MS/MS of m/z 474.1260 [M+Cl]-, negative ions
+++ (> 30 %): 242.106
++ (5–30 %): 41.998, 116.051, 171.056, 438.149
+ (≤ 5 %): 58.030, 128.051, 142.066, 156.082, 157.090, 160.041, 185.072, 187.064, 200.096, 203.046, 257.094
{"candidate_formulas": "C23H25N3O4S (0.0 ppm), C14H26ClN7O7 (-3.7 ppm), C29H20F3N (+4.1 ppm); 99 CHNOPSFCl formulas within 5 ppm", "formula": "C23H25N3O4S", "rdbe": "13", "smiles": "CCc1noc(NC(C)=O)c1-c1ccc(C)c(S(=O)(=O)N2CCCc3ccccc32)c1", "name": "N-{3-ETHYL-4-[4-METHYL-3-(1,2,3,4-TETRAHYDROQUINOLINE-1-SULFONYL)PHENYL]-1,2-OXAZOL-5-YL}ACETAMIDE", "instrument": "Orbitrap ID-X, MSn scans merged into one pseudo-MS2", "collision_energy": "NCE 15/20/40/60 merged"}
